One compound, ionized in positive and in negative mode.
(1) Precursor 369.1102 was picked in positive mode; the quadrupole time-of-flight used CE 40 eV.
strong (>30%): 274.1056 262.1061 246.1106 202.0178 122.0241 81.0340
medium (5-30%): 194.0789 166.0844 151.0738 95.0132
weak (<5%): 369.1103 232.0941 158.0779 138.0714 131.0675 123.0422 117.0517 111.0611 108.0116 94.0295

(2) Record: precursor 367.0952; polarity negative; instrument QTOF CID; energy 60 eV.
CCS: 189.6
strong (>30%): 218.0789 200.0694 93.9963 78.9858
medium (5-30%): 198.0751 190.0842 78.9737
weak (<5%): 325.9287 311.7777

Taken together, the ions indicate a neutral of 368.1029 from 369.1102 as [M+H]+, 368.1025 from 367.0952 as [M-H]-.
{"formula": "C14H19F3N2O4S", "fragments": "from the [M-H]- precursor, 200.0694 C10H9F3N-; 190.0842 C9H11F3N-; 93.9963 CH4NO2S-; 78.9858 CH3O2S-; 78.9737 HNO2S-", "smiles": "CS(=O)(=O)NCc1ccc(C(=O)N2CCC(CC(F)(F)F)CC2)o1"}
